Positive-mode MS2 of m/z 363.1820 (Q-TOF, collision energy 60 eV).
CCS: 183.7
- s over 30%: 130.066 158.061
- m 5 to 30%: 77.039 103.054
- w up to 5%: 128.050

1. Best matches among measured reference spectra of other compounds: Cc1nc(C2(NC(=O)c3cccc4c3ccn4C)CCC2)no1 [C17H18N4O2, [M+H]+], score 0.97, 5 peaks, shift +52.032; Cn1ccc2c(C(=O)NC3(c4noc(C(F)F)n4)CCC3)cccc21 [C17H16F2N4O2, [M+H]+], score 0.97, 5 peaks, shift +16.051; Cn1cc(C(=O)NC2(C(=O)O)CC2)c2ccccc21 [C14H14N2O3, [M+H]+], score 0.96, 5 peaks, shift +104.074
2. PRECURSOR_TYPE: [M+H]+
3. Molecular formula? C21H22N4O2
4. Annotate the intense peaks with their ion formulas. 158.061 C10H8NO+; 130.066 C9H8N+; 128.050 C9H6N+; 77.039 C6H5+
5. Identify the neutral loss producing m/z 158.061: C11H15N3O
6. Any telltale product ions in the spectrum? 130.066 = indolylmethyl (quinolinium), 77.039 = phenyl
7. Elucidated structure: Cn1cc(C(=O)N2CCC(C(=O)Nc3ccccn3)CC2)c2ccccc21
8. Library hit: 1-(1-methyl-1H-indole-3-carbonyl)-N-(pyridin-2-yl)piperidine-4-carboxamide
